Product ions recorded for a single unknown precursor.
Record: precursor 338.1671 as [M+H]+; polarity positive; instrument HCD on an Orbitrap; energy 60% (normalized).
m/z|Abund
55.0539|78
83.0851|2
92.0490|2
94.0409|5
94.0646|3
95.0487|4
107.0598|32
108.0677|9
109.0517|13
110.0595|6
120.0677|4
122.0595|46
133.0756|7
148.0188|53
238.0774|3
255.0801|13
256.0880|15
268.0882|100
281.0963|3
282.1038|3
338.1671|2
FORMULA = C20H20FN3O
GROUPS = amide, aniline nitrogen, nitrile, benzene ring, piperidine, aryl fluoride
SMILES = CC1CCCCN1c1ccc(NC(=O)c2ccc(C#N)cc2F)cc1
